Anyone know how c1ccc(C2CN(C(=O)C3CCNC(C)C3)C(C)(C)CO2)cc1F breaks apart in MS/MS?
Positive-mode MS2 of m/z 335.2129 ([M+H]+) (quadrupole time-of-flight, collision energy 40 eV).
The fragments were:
Intense	98.0978,126.0922
Moderate	83.0868,108.0821,138.0724,210.1298
Faint	93.0587,98.0617
